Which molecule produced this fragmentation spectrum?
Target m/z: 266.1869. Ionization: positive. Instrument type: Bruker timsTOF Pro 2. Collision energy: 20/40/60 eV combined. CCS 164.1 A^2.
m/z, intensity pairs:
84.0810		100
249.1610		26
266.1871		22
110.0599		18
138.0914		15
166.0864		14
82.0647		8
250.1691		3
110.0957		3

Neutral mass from [M+H]+: 266.1869 - 1.0073 = 265.1796 Da.
How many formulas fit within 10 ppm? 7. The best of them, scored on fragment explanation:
C7H23N9S -0.3 ppm, 82%
C14H23N3O2 +2.2 ppm, 100%
C9H24ClN7 +5.5 ppm, 77%
Assigned: C14H23N3O2; ppm error +2.2; rings + double bonds 5.
With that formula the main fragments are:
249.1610 C14H21N2O2+, loss of ammonia (H3N)
166.0864 C9H12NO2+, loss of C5H12N2
138.0914 C8H12NO+, loss of C6H12N2O
110.0599 C6H8NO+, loss of C8H16N2O
84.0810 C5H10N+, loss of C9H14N2O2; tetrahydropyridinium (piperidine type)
Which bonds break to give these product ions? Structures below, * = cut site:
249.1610 *C1CCCN(C(=O)Cc2c(CC)noc2CC)C1
166.0864 *C(=O)Cc1c(CC)noc1CC
138.0914 *Cc1c(CC)noc1CC
Pretty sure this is N1(C(=O)Cc2c(CC)noc2CC)CCCC(N)C1 - formula checks out as C14H23N3O2.
